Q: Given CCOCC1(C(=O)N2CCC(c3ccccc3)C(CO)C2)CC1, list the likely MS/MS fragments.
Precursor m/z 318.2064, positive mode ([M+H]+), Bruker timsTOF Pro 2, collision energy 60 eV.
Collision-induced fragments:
mz: 83.0497, 91.0549, 110.0607, 115.0550, 117.0707, 128.0629, 129.0705, 136.0766
I(rel): 50, 100, 58, 96, 40, 62, 44, 35
CCS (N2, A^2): 173.9
